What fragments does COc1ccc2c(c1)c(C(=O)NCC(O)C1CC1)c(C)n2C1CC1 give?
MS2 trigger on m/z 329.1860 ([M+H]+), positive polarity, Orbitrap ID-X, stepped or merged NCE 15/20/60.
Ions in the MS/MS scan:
tall: m/z 187.063 [C11H9NO2+]	228.102 [C14H14NO2+]	311.176 [C19H23N2O2+]
medium: m/z 157.089 [C11H11N+]	172.039	213.079 [C13H11NO2+]
short: m/z 185.084 [C12H11NO+]	200.107 [C13H14NO+]	329.186 [C19H25N2O3+]
